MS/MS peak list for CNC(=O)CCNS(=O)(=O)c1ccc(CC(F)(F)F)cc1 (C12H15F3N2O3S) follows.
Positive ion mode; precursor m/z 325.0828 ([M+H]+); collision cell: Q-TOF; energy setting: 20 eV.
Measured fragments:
Strong [30-100%] at m/z 252.031 [C9H9F3NO2S+],325.083 [C12H16F3N2O3S+].
Medium [5-30%] at m/z 207.009 [C8H6F3OS+],223.004 [C8H6F3O2S+],254.028 [C11H9FNO3S+],307.073 [C12H14F3N2O2S+].
Weak [0-5%] at m/z 86.060 [C4H8NO+],294.040 [C11H11F3NO3S+].
Ion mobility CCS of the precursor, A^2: 171.3
